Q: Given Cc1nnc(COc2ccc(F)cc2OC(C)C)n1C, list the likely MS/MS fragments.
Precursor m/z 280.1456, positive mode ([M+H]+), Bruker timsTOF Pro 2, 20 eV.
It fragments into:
| mass | INTENSITY [%] | label |
| ----- | ----- | ----- |
| 111.079 | 100 |  |
| 238.099 | 38 | C11H13FN3O2+ |
| 280.146 | 23 | C14H19FN3O2+ |
| 110.071 | 12 | C5H8N3+ |
| 153.127 | 8 |  |
Ion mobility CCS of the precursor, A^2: 163.0
